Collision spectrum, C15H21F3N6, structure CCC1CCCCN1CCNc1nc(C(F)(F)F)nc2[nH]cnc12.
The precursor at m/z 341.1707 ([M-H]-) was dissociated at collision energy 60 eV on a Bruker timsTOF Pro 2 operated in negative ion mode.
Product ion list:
214.0339:100 201.0256:13 187.0241:9 186.0177:15 132.0331:13 117.0211:32 90.0093:14
